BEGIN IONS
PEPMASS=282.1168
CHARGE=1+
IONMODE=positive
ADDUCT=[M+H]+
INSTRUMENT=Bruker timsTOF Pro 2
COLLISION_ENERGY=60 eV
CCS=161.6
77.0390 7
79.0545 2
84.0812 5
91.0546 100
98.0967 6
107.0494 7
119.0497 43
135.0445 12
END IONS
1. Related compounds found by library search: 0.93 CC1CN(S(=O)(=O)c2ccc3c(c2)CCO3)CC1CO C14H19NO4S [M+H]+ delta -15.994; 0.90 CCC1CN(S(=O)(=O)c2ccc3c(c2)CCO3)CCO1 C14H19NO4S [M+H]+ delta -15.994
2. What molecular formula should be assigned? C14H19NO3S
3. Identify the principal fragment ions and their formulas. 119.0497 C8H7O+, 107.0494 C7H7O+, 98.0967 C6H12N+, 91.0546 C7H7+, 84.0812 C5H10N+, 77.0390 C6H5+
4. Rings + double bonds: 6
5. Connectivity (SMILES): CC1CCCN(S(=O)(=O)c2ccc3c(c2)CCO3)C1
